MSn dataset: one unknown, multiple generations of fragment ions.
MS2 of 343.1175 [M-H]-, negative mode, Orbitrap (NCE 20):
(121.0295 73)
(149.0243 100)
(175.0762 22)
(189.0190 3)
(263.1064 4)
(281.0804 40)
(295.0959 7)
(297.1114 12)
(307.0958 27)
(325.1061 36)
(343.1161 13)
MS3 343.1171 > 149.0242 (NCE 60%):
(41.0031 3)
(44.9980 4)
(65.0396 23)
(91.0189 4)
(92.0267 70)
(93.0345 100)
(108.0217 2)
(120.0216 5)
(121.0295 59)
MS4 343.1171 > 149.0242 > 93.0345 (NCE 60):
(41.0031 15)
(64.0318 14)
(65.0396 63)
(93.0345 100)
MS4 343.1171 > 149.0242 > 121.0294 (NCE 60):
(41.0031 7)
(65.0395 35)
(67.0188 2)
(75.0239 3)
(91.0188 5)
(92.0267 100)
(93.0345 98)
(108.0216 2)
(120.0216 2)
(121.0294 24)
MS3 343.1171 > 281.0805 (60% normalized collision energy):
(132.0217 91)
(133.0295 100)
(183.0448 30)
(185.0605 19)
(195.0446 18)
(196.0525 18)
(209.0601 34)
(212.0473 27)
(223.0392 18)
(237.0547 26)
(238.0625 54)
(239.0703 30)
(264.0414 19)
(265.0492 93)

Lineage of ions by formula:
C19H19O6- -(C11H14O3)-> C8H5O3- -(C2O2)-> C6H5O-
C19H19O6- -(C11H14O3)-> C8H5O3- -(CO)-> C7H5O2-
C19H19O6- -(C2H6O2)-> C17H13O4-
FORMULA: C19H20O6
CLASS: Benzenoids / Tetralins
SMILES: C12=C(C(=O)CC(C)C1)C1C(=O)c3cccc(O)c3C(O)C1(O)C(O)C2
NAME: Elmycin A
MAIN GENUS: Streptomyces
